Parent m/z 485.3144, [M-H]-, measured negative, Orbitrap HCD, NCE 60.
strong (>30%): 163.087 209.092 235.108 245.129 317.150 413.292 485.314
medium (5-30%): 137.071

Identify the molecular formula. C27H42N4O4. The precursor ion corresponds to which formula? C27H41N4O4-. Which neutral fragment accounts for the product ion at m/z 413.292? C3H4O2. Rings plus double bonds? 9. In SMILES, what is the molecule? CCOC(=O)c1c(C)[nH]c(C(=O)N2CCC(CC(=O)N3CCN(C4CCCCC4)CC3)CC2)c1C.
